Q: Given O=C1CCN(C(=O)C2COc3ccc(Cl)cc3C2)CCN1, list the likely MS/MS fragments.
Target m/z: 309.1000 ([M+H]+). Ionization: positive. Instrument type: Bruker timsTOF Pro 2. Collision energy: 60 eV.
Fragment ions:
77.040 | 26; 86.061 | 36; 97.077 | 8; 98.061 | 18; 102.047 | 4; 103.055 | 100; 111.000 | 2; 131.050 | 32; 132.057 | 32; 139.032 | 32; 167.026 | 6
